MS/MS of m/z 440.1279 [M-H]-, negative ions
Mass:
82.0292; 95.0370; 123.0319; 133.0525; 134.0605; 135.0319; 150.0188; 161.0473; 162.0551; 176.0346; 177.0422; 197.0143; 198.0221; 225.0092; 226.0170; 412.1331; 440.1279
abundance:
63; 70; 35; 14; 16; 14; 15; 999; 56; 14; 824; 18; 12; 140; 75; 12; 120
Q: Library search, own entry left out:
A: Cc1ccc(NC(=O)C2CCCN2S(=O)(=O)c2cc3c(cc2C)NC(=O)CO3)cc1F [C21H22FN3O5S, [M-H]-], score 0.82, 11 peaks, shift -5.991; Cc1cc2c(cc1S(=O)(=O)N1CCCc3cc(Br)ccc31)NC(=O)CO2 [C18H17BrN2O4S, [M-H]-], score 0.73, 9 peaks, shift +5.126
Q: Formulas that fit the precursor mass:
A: C15H17F6N7O2 (+0.9 ppm), C22H23N3O5S (-1.5 ppm), C14H25ClFN7O4S (-2.2 ppm); 118 CHNOPSFCl formulas within 5 ppm
Q: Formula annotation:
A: C22H23N3O5S
Q: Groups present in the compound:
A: amide; lactam; sulfonamide; benzene ring; pyrrolidine
Q: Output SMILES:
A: Cc1cc2c(cc1S(=O)(=O)N1CCCC1C(=O)N1CCc3ccccc31)OCC(=O)N2
Q: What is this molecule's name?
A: 7-{[2-(2,3-DIHYDRO-1H-INDOLE-1-CARBONYL)PYRROLIDIN-1-YL]SULFONYL}-6-METHYL-3,4-DIHYDRO-2H-1,4-BENZOXAZIN-3-ONE
Q: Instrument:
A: Orbitrap ID-X
Q: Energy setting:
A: NCE 45%
